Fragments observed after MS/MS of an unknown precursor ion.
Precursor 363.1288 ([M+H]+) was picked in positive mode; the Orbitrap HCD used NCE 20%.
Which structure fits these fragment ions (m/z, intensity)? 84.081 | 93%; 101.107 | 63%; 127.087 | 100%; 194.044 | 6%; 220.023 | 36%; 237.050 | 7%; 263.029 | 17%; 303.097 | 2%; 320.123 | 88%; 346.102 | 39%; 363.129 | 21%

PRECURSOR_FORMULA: C17H20FN4O2S+. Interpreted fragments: 346.102 C17H17FN3O2S+; 320.123 C16H19FN3OS+; 127.087 C6H11N2O+; 101.107 C5H13N2+; 84.081 C5H10N+. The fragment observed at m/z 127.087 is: C6H11N2O+. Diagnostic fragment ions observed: 84.081 = tetrahydropyridinium (piperidine type). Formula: C17H19FN4O2S. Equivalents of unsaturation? 10. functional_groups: amide, secondary amine, urea, benzene ring, piperidine, thiophene, aryl fluoride. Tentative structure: NC(=O)Nc1cc(-c2cccc(F)c2)sc1C(=O)NC1CCCNC1.
